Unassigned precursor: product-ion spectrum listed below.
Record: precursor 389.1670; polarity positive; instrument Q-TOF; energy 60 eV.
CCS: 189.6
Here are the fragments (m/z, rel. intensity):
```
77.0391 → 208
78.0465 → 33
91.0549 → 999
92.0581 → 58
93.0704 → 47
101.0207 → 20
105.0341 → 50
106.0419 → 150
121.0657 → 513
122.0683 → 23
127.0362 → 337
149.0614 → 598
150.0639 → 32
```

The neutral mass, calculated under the [M+H]+ assumption, is 389.1670 - 1.0073 = 388.1597 Da.
111 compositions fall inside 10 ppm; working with C21H22F2N2O3 (-0.3 ppm; RDBE 11).
Annotated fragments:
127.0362 C7H5F2+, loss of C14H18N2O3
93.0704 C7H9+, loss of C14H14F2N2O3
78.0465 C6H6+, loss of C15H17F2N2O3
77.0391 C6H5+, loss of C15H18F2N2O3; phenyl
What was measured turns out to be COc1cc(C(=O)N2CCN(C(=O)Cc3ccc(F)c(F)c3)CC2)ccc1C, i.e. C21H22F2N2O3.
